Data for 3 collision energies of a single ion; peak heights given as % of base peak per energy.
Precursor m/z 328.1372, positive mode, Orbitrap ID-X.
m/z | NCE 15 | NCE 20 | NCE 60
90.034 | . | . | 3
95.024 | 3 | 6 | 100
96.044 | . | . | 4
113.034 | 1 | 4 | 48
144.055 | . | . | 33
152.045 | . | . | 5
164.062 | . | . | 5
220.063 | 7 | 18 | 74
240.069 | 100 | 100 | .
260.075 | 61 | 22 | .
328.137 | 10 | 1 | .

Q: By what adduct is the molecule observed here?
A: [M+H]+
Q: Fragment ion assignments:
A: 260.075 C9H9F3N5O+; 240.069 C9H8F2N5O+; 220.063 C9H7FN5O+
Q: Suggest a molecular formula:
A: C14H16F3N5O
Q: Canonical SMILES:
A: Cn1cc(NC(=O)c2ccnn2C2CCCC2)c(C(F)(F)F)n1
